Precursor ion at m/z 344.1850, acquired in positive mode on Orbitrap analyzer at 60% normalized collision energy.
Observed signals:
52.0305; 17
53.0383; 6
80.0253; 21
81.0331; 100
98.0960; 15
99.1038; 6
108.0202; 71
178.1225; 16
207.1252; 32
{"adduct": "[M+H]+", "neutral_mass": "343.1784", "precursor_ion": "C20H26NO4+", "fragments": "207.1252 C12H17NO2+, 108.0202 C6H4O2+, 81.0331 C5H5O+, 80.0253 C5H4O+, 52.0305 C4H4+", "formula": "C20H25NO4", "rdbe": "9", "groups": "amide; benzene ring; piperidine; furan", "smiles": "CCOc1ccc(OCc2ccc(C(=O)N3CCC(C)CC3)o2)cc1"}
